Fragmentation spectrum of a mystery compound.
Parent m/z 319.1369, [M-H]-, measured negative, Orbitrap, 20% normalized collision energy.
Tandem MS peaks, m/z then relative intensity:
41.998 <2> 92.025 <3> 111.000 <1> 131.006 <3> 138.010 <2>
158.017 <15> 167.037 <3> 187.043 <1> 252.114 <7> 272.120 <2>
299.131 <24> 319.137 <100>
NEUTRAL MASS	320.1449
PRECURSOR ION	C16H17F2N4O-
FORMULA	C16H18F2N4O
RDBE	9
GROUPS	urea, benzene ring, pyrazole
SMILES	Cc1ccccc1CC1CN(C(=O)Nc2cnn(C(F)F)c2)C1
